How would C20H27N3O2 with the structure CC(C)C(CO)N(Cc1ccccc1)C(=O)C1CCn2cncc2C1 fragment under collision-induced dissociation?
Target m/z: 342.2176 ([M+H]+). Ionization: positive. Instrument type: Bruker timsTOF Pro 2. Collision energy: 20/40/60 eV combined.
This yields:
77.039 (25) C6H5+; 81.045 (40) C4H5N2+; 91.055 (274) C7H7+; 94.066 (52) C6H8N+; 104.050 (37) C7H6N+; 121.077 (333) C7H9N2+; 149.072 (59) C8H9N2O+; 167.082 (67); 208.109 (47) C10H14N3O2+; 211.124 (20); 220.145 (62) C12H18N3O+; 256.145 (91) C15H18N3O+; 342.218 (1000) C20H28N3O2+
